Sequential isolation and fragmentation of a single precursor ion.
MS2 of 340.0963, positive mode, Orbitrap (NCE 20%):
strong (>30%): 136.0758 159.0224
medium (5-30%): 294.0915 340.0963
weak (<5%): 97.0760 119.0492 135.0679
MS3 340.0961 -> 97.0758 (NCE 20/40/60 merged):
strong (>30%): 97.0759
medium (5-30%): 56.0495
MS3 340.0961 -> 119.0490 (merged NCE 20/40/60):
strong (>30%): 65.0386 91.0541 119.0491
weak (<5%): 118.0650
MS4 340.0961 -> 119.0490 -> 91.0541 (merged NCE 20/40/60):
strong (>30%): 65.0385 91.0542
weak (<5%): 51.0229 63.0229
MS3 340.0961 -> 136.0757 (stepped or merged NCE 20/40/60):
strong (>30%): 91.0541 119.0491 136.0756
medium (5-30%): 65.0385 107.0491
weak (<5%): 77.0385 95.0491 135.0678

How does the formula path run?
C14H18N3O5S+ -(C9H9NO5S)-> C5H9N2+
C14H18N3O5S+ -(C6H11N3O4S)-> C8H7O+ -(CO)-> C7H7+
C14H18N3O5S+ -(C6H8N2O4S)-> C8H10NO+
Question: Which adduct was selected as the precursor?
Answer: [M+H]+
Question: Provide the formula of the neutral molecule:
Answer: C14H17N3O5S
Question: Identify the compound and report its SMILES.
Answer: Cc1c(S(=O)(=O)NC(Cc2ccc(O)cc2)C(=O)O)cnn1C
